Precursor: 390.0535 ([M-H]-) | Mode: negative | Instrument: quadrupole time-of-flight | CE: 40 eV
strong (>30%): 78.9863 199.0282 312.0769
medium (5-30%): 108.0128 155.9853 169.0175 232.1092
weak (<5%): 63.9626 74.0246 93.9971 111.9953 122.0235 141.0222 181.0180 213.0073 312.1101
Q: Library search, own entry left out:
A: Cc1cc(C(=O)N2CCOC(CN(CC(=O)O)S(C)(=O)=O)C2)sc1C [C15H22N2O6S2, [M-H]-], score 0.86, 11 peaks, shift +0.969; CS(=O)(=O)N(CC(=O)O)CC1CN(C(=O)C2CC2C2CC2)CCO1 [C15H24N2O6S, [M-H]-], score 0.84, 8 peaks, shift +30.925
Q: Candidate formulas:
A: C14H18ClN3O6S (+0.7 ppm), C12H14F5N3O4S (-4.5 ppm), C9H19F5N3O2PS2 (+8.0 ppm), C23H12F3NS (-8.9 ppm), C7H18Cl2F3N7O2S (+9.2 ppm); 193 CHNOPSFCl formulas within 10 ppm
Q: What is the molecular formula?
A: C14H18ClN3O6S
Q: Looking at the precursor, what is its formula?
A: C14H17ClN3O6S-
Q: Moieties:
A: carboxylic acid; amide; sulfonamide; pyridine; morpholine; aryl chloride
Q: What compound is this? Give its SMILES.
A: CS(=O)(=O)N(CC(=O)O)CC1CN(C(=O)c2ccc(Cl)cn2)CCO1
